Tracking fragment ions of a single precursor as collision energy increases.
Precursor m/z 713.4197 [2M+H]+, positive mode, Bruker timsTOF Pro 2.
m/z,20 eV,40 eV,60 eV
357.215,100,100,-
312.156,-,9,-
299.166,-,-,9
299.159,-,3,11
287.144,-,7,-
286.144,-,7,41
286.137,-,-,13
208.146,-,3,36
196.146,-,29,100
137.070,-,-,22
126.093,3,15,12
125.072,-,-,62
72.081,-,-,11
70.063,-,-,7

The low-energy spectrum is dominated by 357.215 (C17H25N8O+), the high-energy spectrum by 196.146 (C10H18N3O+).
fragments: 357.215 C17H25N8O+, 299.159 C15H19N6O+, 286.144 C13H16N7O+, 208.146 C11H18N3O+, 196.146 C10H18N3O+, 137.070 C7H9N2O+, 126.093 C7H12NO+, 125.072 C6H9N2O+
formula: C17H24N8O
smiles: CCN1CCOC(CNc2ncnc3c2cnn3C)C1c1cncn1C
